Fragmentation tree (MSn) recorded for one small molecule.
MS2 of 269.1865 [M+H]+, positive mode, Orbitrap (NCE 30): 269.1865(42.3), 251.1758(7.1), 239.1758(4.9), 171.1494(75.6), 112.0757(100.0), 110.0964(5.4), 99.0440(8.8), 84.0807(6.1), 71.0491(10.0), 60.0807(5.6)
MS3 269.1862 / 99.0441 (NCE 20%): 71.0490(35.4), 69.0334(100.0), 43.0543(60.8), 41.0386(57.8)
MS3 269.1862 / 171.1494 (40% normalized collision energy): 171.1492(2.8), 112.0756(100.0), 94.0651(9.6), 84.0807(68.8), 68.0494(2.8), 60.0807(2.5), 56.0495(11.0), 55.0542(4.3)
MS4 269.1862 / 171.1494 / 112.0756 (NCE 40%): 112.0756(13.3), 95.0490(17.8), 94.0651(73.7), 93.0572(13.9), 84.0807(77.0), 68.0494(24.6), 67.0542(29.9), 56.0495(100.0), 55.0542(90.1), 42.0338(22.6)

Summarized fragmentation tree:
C14H25N2O3+, minus C9H18N2O gives C5H7O2+
C14H25N2O3+, minus C5H6O2 gives C9H19N2O+, minus C3H9N gives C6H10NO+
What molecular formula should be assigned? C14H24N2O3
Which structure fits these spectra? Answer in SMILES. C1CC(C(=O)NCCC)CCN1C(=O)C1CCOC1
